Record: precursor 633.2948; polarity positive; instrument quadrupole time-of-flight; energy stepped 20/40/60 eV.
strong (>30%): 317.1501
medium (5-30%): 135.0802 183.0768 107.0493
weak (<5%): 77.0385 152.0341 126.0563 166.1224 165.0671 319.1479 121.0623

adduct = [2M+H]+
formula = C17H20N2O4
diagnostic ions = 107.0493 = hydroxybenzyl; 77.0385 = phenyl
smiles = COc1cc(=O)[nH]cc1C(=O)N(C)C(C)Cc1ccc(O)cc1
